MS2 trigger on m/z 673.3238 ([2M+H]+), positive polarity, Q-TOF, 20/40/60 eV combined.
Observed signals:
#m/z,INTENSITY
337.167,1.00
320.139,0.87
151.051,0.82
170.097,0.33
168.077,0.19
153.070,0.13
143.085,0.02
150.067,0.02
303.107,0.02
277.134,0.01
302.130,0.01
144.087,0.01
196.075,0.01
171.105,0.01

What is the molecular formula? C19H20N4O2
Structure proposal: NCC(NC(=O)c1cc2n(n1)CCCO2)c1ccc2ccccc2c1
